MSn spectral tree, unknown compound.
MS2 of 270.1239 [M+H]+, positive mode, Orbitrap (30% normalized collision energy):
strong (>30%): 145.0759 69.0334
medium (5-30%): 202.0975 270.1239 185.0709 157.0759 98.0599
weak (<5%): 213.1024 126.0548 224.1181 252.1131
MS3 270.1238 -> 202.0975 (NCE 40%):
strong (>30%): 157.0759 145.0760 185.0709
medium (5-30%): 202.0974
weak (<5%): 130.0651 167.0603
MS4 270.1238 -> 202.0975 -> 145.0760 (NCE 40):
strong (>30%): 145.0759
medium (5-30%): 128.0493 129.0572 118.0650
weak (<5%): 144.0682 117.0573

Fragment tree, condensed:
C15H16N3O2+ -(C4H4O)-> C11H12N3O+ -(C2H3NO)-> C9H9N2+
So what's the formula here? C15H15N3O2. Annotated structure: O=C(CNC(=O)C1CC1)Nc1cccc2ncccc12.
